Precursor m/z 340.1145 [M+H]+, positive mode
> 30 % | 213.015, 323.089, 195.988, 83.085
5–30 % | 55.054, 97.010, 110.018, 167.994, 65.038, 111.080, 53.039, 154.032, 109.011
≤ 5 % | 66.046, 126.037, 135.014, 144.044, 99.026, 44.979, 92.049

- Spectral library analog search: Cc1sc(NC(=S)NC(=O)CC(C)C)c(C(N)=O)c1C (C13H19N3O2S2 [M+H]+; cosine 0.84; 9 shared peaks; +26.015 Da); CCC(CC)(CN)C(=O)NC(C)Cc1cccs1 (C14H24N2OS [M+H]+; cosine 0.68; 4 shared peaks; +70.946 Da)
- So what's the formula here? C15H21N3O2S2
- What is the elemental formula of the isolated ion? C15H22N3O2S2+
- MS2 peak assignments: 323.089 C15H19N2O2S2+, 213.015 C8H9N2OS2+, 195.988 C8H6NOS2+
- Annotated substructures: amide, thiophene
- Elucidated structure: Cc1sc(NC(=S)NC(=O)C2CCCCC2)c(C(N)=O)c1C
- Instrument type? Orbitrap ID-X, MSn scans merged into one pseudo-MS2
- Energy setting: merged NCE 20/30/40/60
